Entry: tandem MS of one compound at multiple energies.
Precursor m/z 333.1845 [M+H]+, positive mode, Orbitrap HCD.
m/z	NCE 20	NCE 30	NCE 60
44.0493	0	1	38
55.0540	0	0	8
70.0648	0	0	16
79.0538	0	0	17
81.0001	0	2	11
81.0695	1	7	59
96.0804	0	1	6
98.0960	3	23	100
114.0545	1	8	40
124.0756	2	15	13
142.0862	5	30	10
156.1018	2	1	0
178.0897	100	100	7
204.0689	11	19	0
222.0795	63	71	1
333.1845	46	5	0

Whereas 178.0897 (C7H16NO2S+) is the most intense fragment under gentle conditions, 98.0960 (C6H12N+) prevails under harsh ones.
{"fragments": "204.0689 C8H14NO3S+; 178.0897 C7H16NO2S+; 142.0862 C7H12NO2+; 124.0756 C7H10NO+; 98.0960 C6H12N+; 81.0695 C6H9+; 81.0001 CH5O2S+; 79.0538 C6H7+", "formula": "C15H28N2O4S", "smiles": "CS(=O)(=O)C1CCCN(C(=O)NCCC2CCOCC2)CC1"}
